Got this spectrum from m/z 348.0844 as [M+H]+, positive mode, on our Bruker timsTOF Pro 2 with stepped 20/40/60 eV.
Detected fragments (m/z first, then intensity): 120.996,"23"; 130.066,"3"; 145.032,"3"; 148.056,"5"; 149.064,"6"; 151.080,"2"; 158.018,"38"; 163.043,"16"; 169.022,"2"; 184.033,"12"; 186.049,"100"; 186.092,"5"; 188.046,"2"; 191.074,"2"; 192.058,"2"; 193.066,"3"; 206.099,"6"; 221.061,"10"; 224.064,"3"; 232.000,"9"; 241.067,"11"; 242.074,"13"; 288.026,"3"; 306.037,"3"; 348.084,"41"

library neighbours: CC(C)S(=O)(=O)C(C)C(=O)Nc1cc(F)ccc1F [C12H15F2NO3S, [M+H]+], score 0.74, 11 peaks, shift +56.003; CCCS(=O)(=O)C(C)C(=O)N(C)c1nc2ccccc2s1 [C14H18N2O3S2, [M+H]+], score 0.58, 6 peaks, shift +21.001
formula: C15H19ClFNO3S
smiles: CC(C)S(=O)(=O)C(C)C(=O)N1CCCc2cc(Cl)cc(F)c21
